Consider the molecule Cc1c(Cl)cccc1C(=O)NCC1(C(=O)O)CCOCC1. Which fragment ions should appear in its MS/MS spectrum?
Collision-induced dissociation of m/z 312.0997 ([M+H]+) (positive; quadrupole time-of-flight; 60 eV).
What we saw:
125.016 100
89.040 24
153.011 17
99.000 12
